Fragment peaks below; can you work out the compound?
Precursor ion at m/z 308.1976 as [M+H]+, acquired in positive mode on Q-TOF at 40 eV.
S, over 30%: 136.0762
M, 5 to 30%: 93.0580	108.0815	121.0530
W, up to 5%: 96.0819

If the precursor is [M+H]+, then M = 308.1976 - 1.0073 = 307.1903 Da.
Of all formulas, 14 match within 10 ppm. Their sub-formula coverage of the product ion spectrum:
C16H25N3O3 +2.4 ppm, 100%
C14H22FN7 -5.7 ppm, 100%
C10H26N7O2P +5.7 ppm, 16%
Both C16H25N3O3 and C14H22FN7 account for the product ions equally. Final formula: C16H25N3O3 (+2.4 ppm, RDBE 6).
The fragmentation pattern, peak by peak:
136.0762 C8H10NO+, loss of C8H16N2O2
121.0530 C7H7NO+, loss of C9H19N2O2
108.0815 C7H10N+, loss of C9H16N2O3
93.0580 C6H7N+, loss of C10H19N2O3
Bond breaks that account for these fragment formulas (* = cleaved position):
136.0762 *C(=O)c1ccn(C)c1CC
108.0815 *c1ccn(C)c1CC
Verdict: CCc1c(C(=O)N2CCCC(O)(CC(=O)NC)C2)ccn1C (formula C16H25N3O3).
